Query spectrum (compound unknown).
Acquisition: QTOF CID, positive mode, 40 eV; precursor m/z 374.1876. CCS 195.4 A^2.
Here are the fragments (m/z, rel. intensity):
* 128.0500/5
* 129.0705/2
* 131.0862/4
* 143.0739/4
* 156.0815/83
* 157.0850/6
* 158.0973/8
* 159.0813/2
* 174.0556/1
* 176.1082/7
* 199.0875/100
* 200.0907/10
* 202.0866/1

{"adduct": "[M+H]+", "neutral_mass": "373.1790", "fragments": "199.0875 C12H11N2O+, 176.1082 C11H14NO+, 158.0973 C11H12N+, 156.0815 C11H10N+, 128.0500 C9H6N+", "formula": "C23H23N3O2", "rdbe": "14", "smiles": "c1cccc2nc(CCNC(=O)N3CCC4(C3)OCc3ccccc34)ccc12"}
